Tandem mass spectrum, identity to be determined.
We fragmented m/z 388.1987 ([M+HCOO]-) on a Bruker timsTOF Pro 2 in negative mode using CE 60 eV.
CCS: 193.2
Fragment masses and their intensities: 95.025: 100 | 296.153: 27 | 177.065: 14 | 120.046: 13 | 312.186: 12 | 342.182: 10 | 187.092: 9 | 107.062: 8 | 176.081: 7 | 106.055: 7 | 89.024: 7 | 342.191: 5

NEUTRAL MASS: 343.2008
PRECURSOR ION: C19H26N5O4-
FRAGMENTS: 296.153 C16H18N5O-, 177.065 C9H9N2O2-, 95.025 C4H3N2O-
FORMULA: C18H25N5O2
RDBE: 9
GROUPS: amide; piperidine; pyrazole
SMILES: Cn1nccc1C1CCN(C(=O)C2CCCOC2c2cn[nH]c2)CC1
